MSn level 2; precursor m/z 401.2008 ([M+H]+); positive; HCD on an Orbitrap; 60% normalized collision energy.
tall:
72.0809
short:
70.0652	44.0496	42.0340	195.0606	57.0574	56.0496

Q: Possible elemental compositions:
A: C21H28N4O2S (+0.6 ppm), C16H31F3N4S2 (-1.7 ppm), C11H29FN10OS2 (-4.0 ppm), C14H31ClFN6O2P (+4.1 ppm), C14H25FN10OS (+4.4 ppm); 46 CHNOPSFCl formulas within 5 ppm
Q: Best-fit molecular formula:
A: C21H28N4O2S
Q: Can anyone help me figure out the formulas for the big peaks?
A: 72.0809 C4H10N+; 70.0652 C4H8N+
Q: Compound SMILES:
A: Cc1cccc(NC(=O)CSc2nc(=O)n(CCN(C)C)c3c2CCC3)c1C
